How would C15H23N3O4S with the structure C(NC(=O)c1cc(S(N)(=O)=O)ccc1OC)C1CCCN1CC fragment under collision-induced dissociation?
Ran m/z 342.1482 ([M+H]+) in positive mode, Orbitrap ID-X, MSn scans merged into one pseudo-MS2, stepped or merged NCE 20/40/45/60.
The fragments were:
- +++ 30-100%: 84.0806 [C5H10N+]; 112.1119 [C7H14N+]; 214.0168 [C8H8NO4S+]; 342.1477 [C15H24N3O4S+]
- ++ 5-30%: 56.0494 [C3H6N+]; 58.0649 [C3H8N+]; 65.0385 [C5H5+]; 75.0228 [C6H3+]; 78.0463 [C6H6+]; 98.0963 [C6H12N+]; 134.0362 [C8H6O2+]
- + 0-5%: 42.0338 [C2H4N+]; 50.0150 [C4H2+]; 55.0541 [C4H7+]; 70.0650 [C4H8N+]; 76.0306 [C6H4+]; 79.0415 [C5H5N+]; 107.0365 [C6H5NO+]; 108.0443 [C6H6NO+]; 110.0963 [C7H12N+]
